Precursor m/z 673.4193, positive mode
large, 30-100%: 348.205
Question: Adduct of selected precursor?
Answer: [2M+Na]+
Question: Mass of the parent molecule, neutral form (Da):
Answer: 325.2154
Question: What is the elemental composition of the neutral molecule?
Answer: C20H27N3O
Question: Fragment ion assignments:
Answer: 348.205 C20H27N3NaO+
Question: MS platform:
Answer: Bruker timsTOF Pro 2
Question: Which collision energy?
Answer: 20 eV
Question: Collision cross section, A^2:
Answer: 261.9
